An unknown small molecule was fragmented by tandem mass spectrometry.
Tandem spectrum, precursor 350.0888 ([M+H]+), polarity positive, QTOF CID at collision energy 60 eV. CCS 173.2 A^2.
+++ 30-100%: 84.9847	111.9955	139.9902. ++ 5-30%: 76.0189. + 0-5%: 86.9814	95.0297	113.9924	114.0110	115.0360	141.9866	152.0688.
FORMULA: C14H15ClF3N3O2
SMILES: C1CC(C(F)(F)F)N(C(=O)c2ccncc2Cl)CC1NC(C)=O
